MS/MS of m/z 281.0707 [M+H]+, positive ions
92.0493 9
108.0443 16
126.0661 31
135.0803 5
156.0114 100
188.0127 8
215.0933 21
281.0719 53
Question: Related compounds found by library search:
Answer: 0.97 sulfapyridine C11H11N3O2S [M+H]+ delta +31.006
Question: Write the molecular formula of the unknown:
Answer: C11H12N4O3S
Question: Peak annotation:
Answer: 156.0114 C6H6NO2S+; 126.0661 C5H8N3O+; 92.0493 C6H6N+
Question: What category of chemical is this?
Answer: Benzenoids > Benzene and substituted derivatives > Benzenesulfonamides
Question: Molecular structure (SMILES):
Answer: COc1cc(NS(=O)(=O)c2ccc(N)cc2)ncn1
Question: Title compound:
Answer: sulfamonomethoxine
Question: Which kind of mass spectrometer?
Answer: Orbitrap ID-X
Question: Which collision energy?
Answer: 20% (normalized)
